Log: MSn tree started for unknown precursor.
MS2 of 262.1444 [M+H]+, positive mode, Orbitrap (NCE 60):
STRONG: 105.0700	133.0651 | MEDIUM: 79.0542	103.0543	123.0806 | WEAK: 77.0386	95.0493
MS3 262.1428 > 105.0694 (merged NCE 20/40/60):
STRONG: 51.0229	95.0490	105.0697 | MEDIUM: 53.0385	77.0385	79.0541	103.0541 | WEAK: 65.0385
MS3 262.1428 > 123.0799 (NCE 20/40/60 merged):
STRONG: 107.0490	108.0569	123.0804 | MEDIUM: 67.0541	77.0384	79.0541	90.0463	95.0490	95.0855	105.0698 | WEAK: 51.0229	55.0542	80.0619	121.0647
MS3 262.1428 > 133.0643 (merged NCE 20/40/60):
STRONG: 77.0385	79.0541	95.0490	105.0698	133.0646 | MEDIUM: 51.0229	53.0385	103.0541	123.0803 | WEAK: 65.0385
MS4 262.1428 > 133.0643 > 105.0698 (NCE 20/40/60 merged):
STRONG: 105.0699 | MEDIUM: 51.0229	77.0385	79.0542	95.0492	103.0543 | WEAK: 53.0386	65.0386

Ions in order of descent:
C15H20NO3+ -(C7H11NO3)-> C8H9+
C15H20NO3+ -(C6H11NO2)-> C9H9O+ -(CO)-> C8H9+
{"formula": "C15H19NO3", "smiles": "Cc1cccc(C)c1C(=O)N1CCCC(C(=O)O)C1"}
